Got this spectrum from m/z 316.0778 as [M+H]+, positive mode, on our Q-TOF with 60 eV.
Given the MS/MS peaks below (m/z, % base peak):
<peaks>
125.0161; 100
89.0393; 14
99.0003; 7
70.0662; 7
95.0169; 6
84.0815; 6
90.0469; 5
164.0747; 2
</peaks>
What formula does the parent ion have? C14H19ClNO3S+. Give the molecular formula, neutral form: C14H18ClNO3S. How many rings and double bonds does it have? 6. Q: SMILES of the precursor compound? CS(=O)(=O)CC1CCCN1C(=O)Cc1ccc(Cl)cc1.
